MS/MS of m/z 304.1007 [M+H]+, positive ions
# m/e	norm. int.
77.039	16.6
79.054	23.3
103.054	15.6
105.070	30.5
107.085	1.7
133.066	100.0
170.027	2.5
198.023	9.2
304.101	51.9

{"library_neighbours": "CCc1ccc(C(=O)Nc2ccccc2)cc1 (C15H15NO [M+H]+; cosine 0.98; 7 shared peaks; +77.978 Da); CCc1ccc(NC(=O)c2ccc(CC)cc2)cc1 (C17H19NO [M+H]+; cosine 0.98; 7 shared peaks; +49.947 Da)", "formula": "C16H17NO3S", "precursor_ion": "C16H18NO3S+", "smiles": "O=C(Nc1cccc(S(C)(=O)=O)c1)c1ccc(CC)cc1", "name": "4-ethyl-N-(3-methanesulfonylphenyl)benzamide", "instrument": "Bruker timsTOF Pro 2", "collision_energy": "20/40/60 eV combined", "ccs": "178.7"}
